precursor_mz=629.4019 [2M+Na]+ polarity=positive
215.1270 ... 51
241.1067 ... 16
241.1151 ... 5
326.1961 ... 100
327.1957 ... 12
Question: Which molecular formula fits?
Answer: C16H25N5O
Question: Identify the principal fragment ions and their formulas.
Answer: 326.1961 C16H25N5NaO+, 241.1067 C11H14N4NaO+, 215.1270 C10H16N4Na+
Question: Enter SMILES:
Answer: Cc1cc(CNC(=O)NC2CC2(C)C)nc(N2CCCC2)n1
Question: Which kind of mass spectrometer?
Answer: Bruker timsTOF Pro 2
Question: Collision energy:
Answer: 60 eV
Question: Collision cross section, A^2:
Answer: 252.4
